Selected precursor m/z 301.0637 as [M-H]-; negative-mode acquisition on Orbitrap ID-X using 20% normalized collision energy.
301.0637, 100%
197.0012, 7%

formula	C17H15ClO3
rdbe	10
smiles	O=C(C=Cc1ccc(Cl)c(O)c1)OCCc1ccccc1
